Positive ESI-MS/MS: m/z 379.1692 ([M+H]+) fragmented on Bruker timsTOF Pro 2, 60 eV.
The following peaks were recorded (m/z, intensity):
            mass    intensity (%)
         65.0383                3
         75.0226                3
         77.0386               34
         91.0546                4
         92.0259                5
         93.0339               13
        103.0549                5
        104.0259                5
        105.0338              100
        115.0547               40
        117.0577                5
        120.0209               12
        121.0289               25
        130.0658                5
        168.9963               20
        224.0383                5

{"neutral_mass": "378.1613", "formula": "C19H26N2O4S", "groups": "amide; sulfonamide; benzene ring; piperidine", "smiles": "C=CCNS(=O)(=O)c1cccc(C(=O)N2CCC(C3CCCO3)CC2)c1"}
